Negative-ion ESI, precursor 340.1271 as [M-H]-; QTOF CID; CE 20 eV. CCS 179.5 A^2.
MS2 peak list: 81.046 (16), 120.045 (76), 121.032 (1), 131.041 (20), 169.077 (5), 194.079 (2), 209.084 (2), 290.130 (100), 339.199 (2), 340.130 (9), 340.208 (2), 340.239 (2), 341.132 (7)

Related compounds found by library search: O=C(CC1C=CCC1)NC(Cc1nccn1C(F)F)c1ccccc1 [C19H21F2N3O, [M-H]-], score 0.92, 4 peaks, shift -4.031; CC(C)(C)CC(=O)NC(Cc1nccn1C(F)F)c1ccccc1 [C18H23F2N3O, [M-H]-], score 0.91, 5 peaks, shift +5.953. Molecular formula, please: C19H17F2N3O. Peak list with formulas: 290.130 C18H16N3O-, 169.077 C11H9N2-, 131.041 C5H5F2N2-, 120.045 C7H6NO-. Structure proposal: O=C(NC(Cc1nccn1C(F)F)c1ccccc1)c1ccccc1.
